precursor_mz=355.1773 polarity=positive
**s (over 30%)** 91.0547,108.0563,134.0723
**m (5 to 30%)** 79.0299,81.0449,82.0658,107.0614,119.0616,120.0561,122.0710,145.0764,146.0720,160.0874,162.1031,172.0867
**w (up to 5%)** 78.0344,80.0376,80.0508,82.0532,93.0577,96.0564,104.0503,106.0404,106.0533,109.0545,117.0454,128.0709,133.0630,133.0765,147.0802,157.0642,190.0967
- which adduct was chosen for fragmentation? [M+H]+
- Chemical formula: C19H22N4O3
- Any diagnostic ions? 91.0547 = benzyl/tropylium
- Unsaturation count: 11
- Translate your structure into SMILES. n1ccnc(N2CCC(C(=O)N(CC(=O)O)Cc3ccccc3)CC2)c1
- Which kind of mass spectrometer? Bruker timsTOF Pro 2
- Energy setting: 60 eV
- Collision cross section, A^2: 183.8
